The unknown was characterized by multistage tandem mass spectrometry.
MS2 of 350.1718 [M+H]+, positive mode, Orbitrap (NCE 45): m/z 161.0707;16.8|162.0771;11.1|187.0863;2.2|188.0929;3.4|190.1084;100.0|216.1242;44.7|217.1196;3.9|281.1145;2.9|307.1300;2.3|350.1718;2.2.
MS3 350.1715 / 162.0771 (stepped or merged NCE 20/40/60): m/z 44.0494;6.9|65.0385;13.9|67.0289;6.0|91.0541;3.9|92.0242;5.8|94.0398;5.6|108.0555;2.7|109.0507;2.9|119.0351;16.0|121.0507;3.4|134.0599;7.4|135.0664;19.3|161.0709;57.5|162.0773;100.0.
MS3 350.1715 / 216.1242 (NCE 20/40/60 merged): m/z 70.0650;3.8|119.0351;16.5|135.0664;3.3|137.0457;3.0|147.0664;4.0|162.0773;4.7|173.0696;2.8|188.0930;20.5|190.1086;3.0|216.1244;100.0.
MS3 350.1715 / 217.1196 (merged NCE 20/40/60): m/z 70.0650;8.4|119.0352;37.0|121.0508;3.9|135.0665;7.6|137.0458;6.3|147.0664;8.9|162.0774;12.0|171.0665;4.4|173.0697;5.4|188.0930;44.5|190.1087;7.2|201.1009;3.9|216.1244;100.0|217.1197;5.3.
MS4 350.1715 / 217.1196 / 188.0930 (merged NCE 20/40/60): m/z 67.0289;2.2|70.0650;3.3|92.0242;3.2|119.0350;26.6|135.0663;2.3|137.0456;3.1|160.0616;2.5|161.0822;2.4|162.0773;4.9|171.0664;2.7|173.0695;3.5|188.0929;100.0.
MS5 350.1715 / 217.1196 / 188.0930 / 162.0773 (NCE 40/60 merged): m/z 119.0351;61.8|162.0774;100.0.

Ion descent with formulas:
C18H20N7O+, minus C11H12N2O gives C7H8N5+
C18H20N7O+, minus C7H6N2O gives C11H14N5+
C18H20N7O+, minus C8H7NO gives C10H13N6+, minus CH3N gives C9H10N5+, minus C2H2 gives C7H8N5+
Formula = C18H19N7O
Smiles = c1ccc2nc(N3CCN(c4ncnc5c4ncn5CC)CC3)oc2c1
